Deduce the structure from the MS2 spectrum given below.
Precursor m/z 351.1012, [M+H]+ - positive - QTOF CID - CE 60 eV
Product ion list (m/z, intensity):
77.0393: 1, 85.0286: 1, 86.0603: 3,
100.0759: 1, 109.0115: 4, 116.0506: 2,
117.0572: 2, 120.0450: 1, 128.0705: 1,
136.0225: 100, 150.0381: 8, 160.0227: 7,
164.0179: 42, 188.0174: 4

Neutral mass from [M+H]+: 351.1012 - 1.0073 = 350.0939 Da.
Mass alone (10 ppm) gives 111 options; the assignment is C16H18N2O5S, error +0.8 ppm, RDBE 9.
Taking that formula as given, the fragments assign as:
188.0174 C10H6NOS+, loss of C6H13NO4
164.0179 C8H6NOS+, loss of C8H13NO4
160.0227 C9H6NS+, loss of C7H13NO5
150.0381 C8H8NS+, loss of C8H11NO5
136.0225 C7H6NS+, loss of C9H13NO5
109.0115 C6H5S+, loss of C10H14N2O5
Putative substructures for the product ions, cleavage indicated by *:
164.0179 *C1Sc2ccccc2NC1=O
109.0115 *Sc1ccccc1*
The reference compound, O=C(O)CC1CN(C(=O)CC2Sc3ccccc3NC2=O)CCO1, has the formula C16H18N2O5S.
